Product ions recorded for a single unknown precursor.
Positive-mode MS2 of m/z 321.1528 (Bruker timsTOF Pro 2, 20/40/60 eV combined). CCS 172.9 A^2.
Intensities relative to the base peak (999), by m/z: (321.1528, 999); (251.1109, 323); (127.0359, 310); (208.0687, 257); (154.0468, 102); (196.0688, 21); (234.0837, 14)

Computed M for [M+H]+: 321.1528 - 1.0073 = 320.1455
Formula: C16H18F2N4O, +2.0 ppm, RDBE 9 (one of 36 candidates at 10 ppm).
Peak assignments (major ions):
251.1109 C12H13F2N4+, loss of C4H6O
208.0687 C10H8F2N3+, loss of C6H11NO
127.0359 C7H5F2+, loss of C9H14N4O
Fragment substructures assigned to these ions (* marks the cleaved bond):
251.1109 *N1CCn2c(Cc3c(F)cccc3F)nnc2C1
127.0359 *Cc1c(F)cccc1F
Compound: CC(C)C(=O)N1CCn2c(Cc3c(F)cccc3F)nnc2C1; Formula: C16H18F2N4O
